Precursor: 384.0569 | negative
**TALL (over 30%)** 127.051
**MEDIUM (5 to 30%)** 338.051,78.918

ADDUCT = [M+HCOO]-
FORMULA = C14H18BrN3O2
FRAGMENTS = 338.051 C14H17BrN3O2-, 127.051 C5H7N2O2-, 78.918 Br-
DIAGNOSTIC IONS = 78.918 = bromide
GROUPS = amide; urea; benzene ring; aryl bromide
NAME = N-[2-({[(1R,2S)-2-(2-bromophenyl)cyclopropyl]carbamoyl}amino)ethyl]acetamide
SMILES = CC(=O)NCCNC(=O)NC1CC1c1ccccc1Br
INSTRUMENT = Bruker timsTOF Pro 2
COLLISION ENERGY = 20/40/60 eV combined
CCS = 197.4
